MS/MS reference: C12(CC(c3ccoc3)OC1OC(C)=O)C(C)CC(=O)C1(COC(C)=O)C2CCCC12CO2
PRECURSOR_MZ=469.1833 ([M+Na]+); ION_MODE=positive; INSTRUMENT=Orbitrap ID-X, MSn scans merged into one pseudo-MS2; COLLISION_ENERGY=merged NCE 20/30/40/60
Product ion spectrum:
81.033 2% [C5H5O+] / 315.121 100% [C16H20NaO5+] / 409.163 28% [C22H26NaO6+] / 469.184 14% [C24H30NaO8+]
